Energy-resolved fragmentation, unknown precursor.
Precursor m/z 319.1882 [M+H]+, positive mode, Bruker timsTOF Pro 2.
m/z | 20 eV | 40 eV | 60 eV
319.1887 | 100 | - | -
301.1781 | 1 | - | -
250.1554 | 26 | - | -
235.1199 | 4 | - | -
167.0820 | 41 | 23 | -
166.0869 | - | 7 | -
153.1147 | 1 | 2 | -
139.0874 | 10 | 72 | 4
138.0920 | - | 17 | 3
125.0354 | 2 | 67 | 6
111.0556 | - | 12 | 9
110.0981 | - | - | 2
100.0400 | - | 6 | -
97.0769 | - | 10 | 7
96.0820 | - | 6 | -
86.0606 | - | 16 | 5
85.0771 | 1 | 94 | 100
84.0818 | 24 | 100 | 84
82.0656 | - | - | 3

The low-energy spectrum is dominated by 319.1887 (C15H23N6O2+), the high-energy spectrum by 85.0771 (C4H9N2+).
Label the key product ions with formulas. 250.1554 C13H20N3O2+; 167.0820 C8H11N2O2+; 139.0874 C7H11N2O+; 138.0920 C8H12NO+; 125.0354 C5H5N2O2+; 111.0556 C5H7N2O+; 86.0606 C4H8NO+; 85.0771 C4H9N2+
Q: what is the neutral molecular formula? C15H22N6O2
Identify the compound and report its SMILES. CCCc1noc(CCC(=O)N2CCCC(n3cncn3)C2)n1
